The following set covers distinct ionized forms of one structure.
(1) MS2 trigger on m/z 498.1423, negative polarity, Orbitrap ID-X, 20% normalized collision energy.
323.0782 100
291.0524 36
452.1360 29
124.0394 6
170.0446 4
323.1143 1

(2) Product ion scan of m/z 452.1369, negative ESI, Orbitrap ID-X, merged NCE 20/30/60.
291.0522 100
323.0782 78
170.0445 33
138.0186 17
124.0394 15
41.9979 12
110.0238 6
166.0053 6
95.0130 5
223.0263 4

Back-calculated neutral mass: 453.1441 from 498.1423 as [M+HCOO]-, 453.1442 from 452.1369 as [M-H]-.
Formula	C24H24ClN3O4
Fragments	from the [M-H]- precursor, 323.0782 C15H16ClN2O4-, 291.0522 C14H12ClN2O3-, 170.0445 C7H8NO4-, 124.0394 C6H6NO2-, 41.9979 CNO-
Smiles	COC(=O)C(Cc1c[nH]c2ccccc12)NC(=O)C1CC(=O)N(Cc2ccc(Cl)cc2)C1
